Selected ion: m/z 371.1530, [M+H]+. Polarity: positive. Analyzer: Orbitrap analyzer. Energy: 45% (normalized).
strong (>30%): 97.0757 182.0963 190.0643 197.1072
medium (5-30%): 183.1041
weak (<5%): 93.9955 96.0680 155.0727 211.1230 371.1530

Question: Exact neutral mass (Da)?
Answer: 370.1463
Question: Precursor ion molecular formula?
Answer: C19H23N4O2S+
Question: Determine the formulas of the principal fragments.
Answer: 197.1072 C13H13N2+, 190.0643 C6H12N3O2S+, 183.1041 C13H13N+, 182.0963 C13H12N+, 97.0757 C5H9N2+
Question: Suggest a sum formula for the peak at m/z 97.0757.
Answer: C5H9N2+
Question: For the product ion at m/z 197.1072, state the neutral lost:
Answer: C6H10N2O2S
Question: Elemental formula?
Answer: C19H22N4O2S
Question: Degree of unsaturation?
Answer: 11
Question: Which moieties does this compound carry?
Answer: sulfonamide, benzene ring, pyridine, pyrazole
Question: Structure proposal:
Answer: Cc1cnn(C)c1S(=O)(=O)N(C)C(C)c1cccc(-c2ccncc2)c1
